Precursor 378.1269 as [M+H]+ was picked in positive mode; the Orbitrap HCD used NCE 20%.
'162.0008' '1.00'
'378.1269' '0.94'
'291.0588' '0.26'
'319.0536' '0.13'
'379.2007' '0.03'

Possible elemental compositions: C12H23Cl2F2N5O2 (-0.2 ppm), C21H19N3O2S (-0.5 ppm), C13H18ClF2N7O2 (+4.7 ppm); 60 CHNOPSFCl formulas within 5 ppm
What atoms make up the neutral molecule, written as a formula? C21H19N3O2S
What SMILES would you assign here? CC(C)NC(=O)Cn1cc(C(=O)c2cc3cccnc3s2)c2ccccc21
